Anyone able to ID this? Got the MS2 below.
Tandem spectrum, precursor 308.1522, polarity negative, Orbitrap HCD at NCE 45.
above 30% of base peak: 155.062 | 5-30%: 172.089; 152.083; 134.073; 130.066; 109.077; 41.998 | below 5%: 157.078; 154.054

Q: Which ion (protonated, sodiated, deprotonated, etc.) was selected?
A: [M-H]-
Q: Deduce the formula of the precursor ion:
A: C17H18N5O-
Q: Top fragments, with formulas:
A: 155.062 C10H7N2-; 152.083 C7H10N3O-; 41.998 CNO-
Q: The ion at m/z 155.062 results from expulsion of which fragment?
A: C7H11N3O
Q: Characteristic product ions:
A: 41.998 = cyanate
Q: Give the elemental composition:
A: C17H19N5O
Q: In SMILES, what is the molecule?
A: Cc1[nH]c2ccccc2c1C=NNC(=O)c1cc(C(C)C)[nH]n1
